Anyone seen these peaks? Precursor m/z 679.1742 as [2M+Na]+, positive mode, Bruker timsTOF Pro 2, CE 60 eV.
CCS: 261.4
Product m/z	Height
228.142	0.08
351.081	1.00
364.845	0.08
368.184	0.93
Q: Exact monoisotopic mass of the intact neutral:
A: 328.0915
Q: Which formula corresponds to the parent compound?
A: C14H20N2O3S2
Q: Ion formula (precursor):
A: C28H40N4NaO6S4+
